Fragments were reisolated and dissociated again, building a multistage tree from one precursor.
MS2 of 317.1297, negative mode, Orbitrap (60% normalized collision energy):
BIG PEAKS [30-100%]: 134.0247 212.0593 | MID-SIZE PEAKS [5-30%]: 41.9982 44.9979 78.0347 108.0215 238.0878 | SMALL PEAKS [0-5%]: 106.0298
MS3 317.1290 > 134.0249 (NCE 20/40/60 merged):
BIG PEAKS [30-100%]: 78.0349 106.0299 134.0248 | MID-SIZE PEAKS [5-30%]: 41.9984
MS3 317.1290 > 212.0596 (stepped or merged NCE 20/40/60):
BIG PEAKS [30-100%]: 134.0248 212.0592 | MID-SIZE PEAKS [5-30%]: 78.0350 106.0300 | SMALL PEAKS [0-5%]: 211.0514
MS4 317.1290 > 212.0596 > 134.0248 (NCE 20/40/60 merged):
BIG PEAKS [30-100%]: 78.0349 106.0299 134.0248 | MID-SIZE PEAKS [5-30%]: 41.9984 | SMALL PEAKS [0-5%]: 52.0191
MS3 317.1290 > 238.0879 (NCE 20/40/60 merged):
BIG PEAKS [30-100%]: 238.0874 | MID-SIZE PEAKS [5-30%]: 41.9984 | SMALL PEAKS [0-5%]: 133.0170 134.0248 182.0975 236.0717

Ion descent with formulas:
C20H17N2O2- -(C13H13N)-> C7H4NO2-
C20H17N2O2- -(C8H9)-> C12H8N2O2- -(C5H4N)-> C7H4NO2-
C20H17N2O2- -(C5H5N)-> C15H12NO2-
Adduct:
[M-H]-
So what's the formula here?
C20H18N2O2
Structural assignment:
c1cc(Oc2ccc(C)c(C)c2)ccc1NC(=O)c1ccncc1
